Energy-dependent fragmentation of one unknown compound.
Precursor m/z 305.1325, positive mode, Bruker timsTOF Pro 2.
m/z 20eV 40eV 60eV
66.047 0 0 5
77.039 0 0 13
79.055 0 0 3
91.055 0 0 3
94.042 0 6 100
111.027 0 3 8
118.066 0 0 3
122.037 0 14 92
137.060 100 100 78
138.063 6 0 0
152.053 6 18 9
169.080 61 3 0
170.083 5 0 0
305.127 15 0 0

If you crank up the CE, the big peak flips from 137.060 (C8H9O2+) to 94.042 (C6H6O+).
adduct	[M+H]+
fragments	169.080 C8H13N2S+; 152.053 C8H10NS+; 137.060 C8H9O2+; 122.037 C7H6O2+; 94.042 C6H6O+; 77.039 C6H5+
formula	C16H20N2O2S
smiles	COc1cc(CN2CCCC2c2csc(C)n2)ccc1O
